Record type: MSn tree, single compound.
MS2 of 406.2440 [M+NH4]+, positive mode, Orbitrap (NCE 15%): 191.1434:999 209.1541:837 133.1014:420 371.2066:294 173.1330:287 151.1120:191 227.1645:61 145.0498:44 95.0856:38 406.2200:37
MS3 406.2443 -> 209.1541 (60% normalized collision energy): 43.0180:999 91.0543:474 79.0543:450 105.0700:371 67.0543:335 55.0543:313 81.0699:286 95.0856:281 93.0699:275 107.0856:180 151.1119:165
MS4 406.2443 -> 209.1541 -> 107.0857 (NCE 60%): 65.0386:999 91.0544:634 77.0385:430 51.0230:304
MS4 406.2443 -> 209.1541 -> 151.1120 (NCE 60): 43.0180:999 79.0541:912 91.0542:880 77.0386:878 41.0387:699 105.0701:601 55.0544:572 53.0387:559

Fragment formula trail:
C19H36NO8+ -(C6H15NO6)-> C13H21O2+ -(C5H10O2)-> C8H11+
C19H36NO8+ -(C6H15NO6)-> C13H21O2+ -(C3H6O)-> C10H15O+
FORMULA	C19H32O8
CLASS	Terpene glycosides
SMILES	CC1(C)CC(O)C(OC2OC(CO)C(O)C(O)C2O)C(C)=C1CCC(C)=O
